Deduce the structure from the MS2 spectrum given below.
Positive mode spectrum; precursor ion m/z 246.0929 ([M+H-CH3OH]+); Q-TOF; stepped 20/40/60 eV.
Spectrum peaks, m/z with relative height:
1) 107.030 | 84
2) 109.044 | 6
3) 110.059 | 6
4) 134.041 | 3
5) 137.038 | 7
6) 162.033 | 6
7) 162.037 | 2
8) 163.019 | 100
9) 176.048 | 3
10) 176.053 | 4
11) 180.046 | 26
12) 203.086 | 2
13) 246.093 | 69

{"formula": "C15H16FNO3", "smiles": "COCC(NC(=O)c1cc2cc(F)ccc2o1)C1CC1", "name": "N-(1-cyclopropyl-2-methoxyethyl)-5-fluoro-1-benzofuran-2-carboxamide"}
